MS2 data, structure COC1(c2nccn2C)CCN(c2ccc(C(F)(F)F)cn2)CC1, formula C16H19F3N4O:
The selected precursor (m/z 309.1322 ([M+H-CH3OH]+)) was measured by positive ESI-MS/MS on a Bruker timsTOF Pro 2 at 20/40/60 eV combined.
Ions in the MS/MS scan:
strong (>30%): 309.132 [C15H16F3N4+] 289.128 [C15H15F2N4+] 279.086 [C13H10F3N4+] 135.092 [C8H11N2+] 81.042
medium (5-30%): 142.066
